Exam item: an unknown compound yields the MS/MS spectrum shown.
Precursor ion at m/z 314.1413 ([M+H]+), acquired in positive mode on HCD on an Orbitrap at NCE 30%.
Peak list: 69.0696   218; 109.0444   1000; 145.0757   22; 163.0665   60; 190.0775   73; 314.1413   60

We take [M+H]+, so the intact neutral weighs 314.1413 - 1.0073 = 313.1340 Da.
Of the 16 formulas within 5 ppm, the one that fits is C16H16FN5O (+0.4 ppm, RDBE 11).
Which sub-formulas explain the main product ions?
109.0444 C7H6F+, loss of C9H11N5O; fluorobenzyl
69.0696 C5H9+, loss of C11H8FN5O
Give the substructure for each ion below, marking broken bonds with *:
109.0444 *Cc1cccc(F)c1
69.0696 *C1CCCC1
Here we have 5-CYCLOPENTYL-3-{1-[(3-FLUOROPHENYL)METHYL]-1H-1,2,3-TRIAZOL-4-YL}-1,2,4-OXADIAZOLE, C16H16FN5O, whose SMILES is Fc1cccc(Cn2cc(-c3noc(C4CCCC4)n3)nn2)c1.
